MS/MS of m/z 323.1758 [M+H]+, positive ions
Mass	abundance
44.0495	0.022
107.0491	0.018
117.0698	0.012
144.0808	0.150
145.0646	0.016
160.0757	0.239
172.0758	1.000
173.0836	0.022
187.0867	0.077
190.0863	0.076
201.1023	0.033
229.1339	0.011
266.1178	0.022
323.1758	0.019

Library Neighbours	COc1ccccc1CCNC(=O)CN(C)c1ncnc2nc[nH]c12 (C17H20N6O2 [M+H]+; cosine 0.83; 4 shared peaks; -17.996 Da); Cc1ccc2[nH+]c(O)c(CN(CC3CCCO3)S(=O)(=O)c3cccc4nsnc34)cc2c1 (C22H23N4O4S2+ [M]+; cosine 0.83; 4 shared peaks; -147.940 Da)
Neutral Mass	322.1681
Candidate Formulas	C11H24FN6O2P (+0.9 ppm), C20H22N2O2 (+1.2 ppm), C15H25F3N2S (-1.6 ppm), C12H23F5N2O2 (+1.7 ppm); 15 CHNOPSFCl formulas within 5 ppm
Formula	C20H22N2O2
Precursor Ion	C20H23N2O2+
Fragments	201.1023 C12H13N2O+; 187.0867 C11H11N2O+; 172.0758 C11H10NO+; 160.0757 C10H10NO+; 144.0808 C10H10N+
Smiles	Cc1ccc2[nH]c(CNCCCOc3ccccc3)cc(=O)c2c1
Instrument	Orbitrap ID-X
Collision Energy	NCE 45
